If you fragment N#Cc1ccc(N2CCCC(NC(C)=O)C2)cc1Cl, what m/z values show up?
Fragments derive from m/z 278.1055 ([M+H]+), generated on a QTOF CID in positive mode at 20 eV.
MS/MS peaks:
INTENSE (above 30% of base peak)	219.069; 278.106
MODERATE (5-30%)	126.092; 236.096
FAINT (below 5%)	84.081; 184.100
Collision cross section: 166.0
